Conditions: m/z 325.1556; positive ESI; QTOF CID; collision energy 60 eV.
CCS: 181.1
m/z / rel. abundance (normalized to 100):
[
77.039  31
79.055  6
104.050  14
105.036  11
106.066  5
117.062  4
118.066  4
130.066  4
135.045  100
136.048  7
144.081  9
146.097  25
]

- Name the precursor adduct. [M+H]+
- Identify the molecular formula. C19H20N2O3
- Putative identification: 2-(1,3-dioxaindan-5-yl)-N-(1-phenylpyrrolidin-3-yl)acetamide
- Write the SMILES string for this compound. O=C(Cc1ccc2c(c1)OCO2)NC1CCN(c2ccccc2)C1
